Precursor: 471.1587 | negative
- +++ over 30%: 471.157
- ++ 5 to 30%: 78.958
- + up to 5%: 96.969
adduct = [M-H]-
candidate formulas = C22H30FO8P (-0.5 ppm), C23H23F3N6S (+0.6 ppm), C14H32ClF2N4O7P (-1.2 ppm); 156 CHNOPSFCl formulas within 5 ppm
formula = C22H30FO8P
precursor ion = C22H29FO8P-
fragments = 96.969 H2O4P-, 78.958 O3P-
groups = ketone, alcohol, phosphate, steroid-type tetracycle
smiles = CC1CC2C3CCC4=CC(=O)C=CC4(C)C3(F)C(O)CC2(C)C1(O)C(=O)COP(=O)(O)O
name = dexamethasone phosphate
instrument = Orbitrap ID-X
collision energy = NCE 20%
